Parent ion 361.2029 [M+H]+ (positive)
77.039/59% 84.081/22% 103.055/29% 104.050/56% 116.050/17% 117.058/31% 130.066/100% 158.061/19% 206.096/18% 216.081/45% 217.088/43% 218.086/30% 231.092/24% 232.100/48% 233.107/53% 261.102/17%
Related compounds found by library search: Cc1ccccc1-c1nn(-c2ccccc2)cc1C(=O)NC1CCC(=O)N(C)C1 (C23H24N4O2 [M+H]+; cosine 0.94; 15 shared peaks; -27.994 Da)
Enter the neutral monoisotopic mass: 360.1950
Candidate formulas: C22H24N4O (+1.7 ppm), C9H26F2N10OS (-6.6 ppm), C19H28N4OS (-7.7 ppm), C16H29ClN4O3 (+7.8 ppm), C13H27F3N4O4 (-7.8 ppm); 50 CHNOPSFCl formulas within 10 ppm
Formula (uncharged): C22H24N4O
Top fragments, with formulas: 233.107 C16H13N2+; 232.100 C16H12N2+; 217.088 C16H11N+; 216.081 C16H10N+; 77.039 C6H5+
Substructure-indicative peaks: 84.081 = tetrahydropyridinium (piperidine type), 77.039 = phenyl
Ring/double-bond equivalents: 13
Report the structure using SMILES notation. Cc1ccccc1-c1nn(-c2ccccc2)cc1C(=O)NC1CCCNC1
Instrument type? Bruker timsTOF Pro 2
Collision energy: 60 eV
CCS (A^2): 194.8
